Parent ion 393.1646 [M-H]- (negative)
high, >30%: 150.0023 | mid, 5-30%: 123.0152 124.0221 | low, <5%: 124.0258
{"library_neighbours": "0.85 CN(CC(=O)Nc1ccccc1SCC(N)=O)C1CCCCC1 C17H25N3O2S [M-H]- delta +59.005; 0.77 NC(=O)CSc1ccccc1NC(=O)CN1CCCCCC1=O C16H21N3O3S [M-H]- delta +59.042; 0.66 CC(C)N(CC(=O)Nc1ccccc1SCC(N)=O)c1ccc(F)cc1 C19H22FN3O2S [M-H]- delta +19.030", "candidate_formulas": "C17H31ClF4OS (-0.4 ppm), C23H26N2O2S (+1.0 ppm), C22H28ClFO3 (+2.0 ppm), C16H29ClFN4O2P (+4.6 ppm); 111 CHNOPSFCl formulas within 10 ppm", "formula": "C23H26N2O2S", "fragments": "150.0023 C7H4NOS-; 124.0221 C6H6NS-; 123.0152 C6H5NS-", "groups": "amide, thioether, benzene ring, piperidine", "smiles": "O=C(c1ccc(C)cc1)N1CCCC(C(=O)Nc2ccccc2SCC=C)C1", "instrument": "Bruker timsTOF Pro 2", "collision_energy": "60 eV", "ccs": "196.3"}
